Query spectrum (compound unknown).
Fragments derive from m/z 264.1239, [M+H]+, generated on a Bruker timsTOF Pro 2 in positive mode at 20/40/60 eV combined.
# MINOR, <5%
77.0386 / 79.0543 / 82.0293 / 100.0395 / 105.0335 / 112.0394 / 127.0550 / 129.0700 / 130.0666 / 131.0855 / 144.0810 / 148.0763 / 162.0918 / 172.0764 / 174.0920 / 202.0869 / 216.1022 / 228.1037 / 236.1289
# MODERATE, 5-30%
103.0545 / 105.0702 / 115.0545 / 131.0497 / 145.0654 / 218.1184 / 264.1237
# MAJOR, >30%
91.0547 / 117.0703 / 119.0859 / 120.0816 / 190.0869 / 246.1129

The [M+H]+ assignment implies a neutral mass of 264.1239 - 1.0073 = 263.1166 Da.
16 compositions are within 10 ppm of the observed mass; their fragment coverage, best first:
C14H17NO4 +3.3 ppm, 92%
C8H18N5O3P +7.2 ppm, 91%
C7H14FN7O3 +9.2 ppm, 70%
Fragment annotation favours C14H17NO4, with a +3.3 ppm error and RDBE of 7.
Subformula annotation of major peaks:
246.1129 C14H16NO3+, loss of water (H2O)
190.0869 C11H12NO2+, loss of C3H6O2
120.0816 C8H10N+, loss of C6H8O4
119.0859 C9H11+, loss of C5H7NO4
91.0547 C7H7+, loss of C7H11NO4
These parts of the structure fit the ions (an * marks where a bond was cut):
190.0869 *N1C(=O)CC(C)(c2ccccc2)C1=O
119.0859 *CC(*)(C)c1ccccc1
Top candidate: 1-(2,3-dihydroxypropyl)-3-methyl-3-phenylpyrrolidine-2,5-dione, C14H17NO4, SMILES CC1(c2ccccc2)CC(=O)N(CC(O)CO)C1=O
